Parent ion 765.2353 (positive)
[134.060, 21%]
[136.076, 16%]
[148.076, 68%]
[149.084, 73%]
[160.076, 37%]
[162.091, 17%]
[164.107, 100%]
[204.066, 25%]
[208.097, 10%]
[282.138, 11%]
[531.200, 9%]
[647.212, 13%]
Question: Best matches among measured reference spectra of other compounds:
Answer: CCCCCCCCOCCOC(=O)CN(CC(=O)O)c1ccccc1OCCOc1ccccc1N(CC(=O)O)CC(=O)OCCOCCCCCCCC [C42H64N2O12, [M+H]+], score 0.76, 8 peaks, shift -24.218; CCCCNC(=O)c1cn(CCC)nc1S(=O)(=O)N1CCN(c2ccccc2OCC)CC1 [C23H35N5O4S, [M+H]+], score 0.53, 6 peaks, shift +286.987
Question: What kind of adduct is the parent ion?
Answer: [M+H]+
Question: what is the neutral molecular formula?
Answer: C34H40N2O18
Question: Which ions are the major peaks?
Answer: 647.212 C30H35N2O14+, 208.097 C11H14NO3+, 204.066 C11H10NO3+
Question: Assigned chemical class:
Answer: Carboxylic acids and derivatives / Amino acids, peptides, and analogues
Question: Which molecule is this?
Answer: Bapta-am
Question: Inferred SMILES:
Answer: CC(=O)OCOC(=O)CN(CC(=O)OCOC(C)=O)c1ccccc1OCCOc1ccccc1N(CC(=O)OCOC(C)=O)CC(=O)OCOC(C)=O
Question: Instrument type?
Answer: Orbitrap ID-X, MSn scans merged into one pseudo-MS2
Question: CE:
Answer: stepped or merged NCE 15/20/30/40/60
